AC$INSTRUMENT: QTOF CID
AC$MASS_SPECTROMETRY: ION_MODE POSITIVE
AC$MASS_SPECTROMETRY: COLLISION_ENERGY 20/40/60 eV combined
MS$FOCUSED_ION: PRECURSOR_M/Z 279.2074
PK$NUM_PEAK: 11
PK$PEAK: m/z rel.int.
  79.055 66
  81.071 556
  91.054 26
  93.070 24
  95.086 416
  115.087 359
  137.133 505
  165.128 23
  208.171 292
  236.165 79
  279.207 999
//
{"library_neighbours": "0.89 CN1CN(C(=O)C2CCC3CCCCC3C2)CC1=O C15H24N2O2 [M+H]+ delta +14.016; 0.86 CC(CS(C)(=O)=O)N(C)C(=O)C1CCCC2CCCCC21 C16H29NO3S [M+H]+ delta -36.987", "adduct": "[M+H]+", "candidate_formulas": "C16H26N2O2 (+2.5 ppm), C15H31ClO2 (-4.1 ppm), C9H23FN8O (+8.0 ppm), C13H30N2O2S (-9.6 ppm); 8 CHNOPSFCl formulas within 10 ppm", "formula": "C16H26N2O2", "fragments": "137.133 C10H17+, 95.086 C7H11+, 81.071 C6H9+", "groups": "amide; lactam", "smiles": "CC1C(=O)N(C)CN1C(=O)C1CCC2CCCCC2C1"}
